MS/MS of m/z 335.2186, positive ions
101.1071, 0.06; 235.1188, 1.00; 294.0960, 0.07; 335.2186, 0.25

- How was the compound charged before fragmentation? [M+H]+
- Which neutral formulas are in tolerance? C16H34N2OS2 (+0.2 ppm), C16H26N6O2 (-1.2 ppm), C18H29F3O2 (-1.9 ppm), C15H30N2O6 (+2.8 ppm), C24H27F (+4.9 ppm); 10 CHNOPSFCl formulas within 5 ppm
- Based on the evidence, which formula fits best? C16H26N6O2
- Write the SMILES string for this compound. CN1CCN(C(=O)Cc2[nH]ncc2C(=O)N2CCN(C)CC2)CC1
- Instrument: Orbitrap ID-X
- Which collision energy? 20% (normalized)
